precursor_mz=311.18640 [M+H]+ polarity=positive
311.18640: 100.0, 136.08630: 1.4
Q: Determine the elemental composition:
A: C18H22N4O
Q: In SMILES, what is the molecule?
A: COc1ccccc1N1CCN(c2ccnc(C3CC3)n2)CC1
Q: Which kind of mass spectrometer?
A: Orbitrap ID-X
Q: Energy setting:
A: NCE 20%
